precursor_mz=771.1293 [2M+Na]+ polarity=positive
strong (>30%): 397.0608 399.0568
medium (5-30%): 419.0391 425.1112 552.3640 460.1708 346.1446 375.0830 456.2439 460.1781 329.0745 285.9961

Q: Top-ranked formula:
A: C15H19ClN2O5S
Q: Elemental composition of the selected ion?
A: C30H38Cl2N4NaO10S2+
Q: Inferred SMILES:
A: C=CCCC(NC(=O)C(C)NS(=O)(=O)c1ccc(Cl)cc1)C(=O)O
Q: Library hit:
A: 2-[2-(4-chlorobenzenesulfonamido)propanamido]hex-5-enoic acid
Q: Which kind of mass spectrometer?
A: Bruker timsTOF Pro 2
Q: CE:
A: 40 eV
Q: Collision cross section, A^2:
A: 269.7
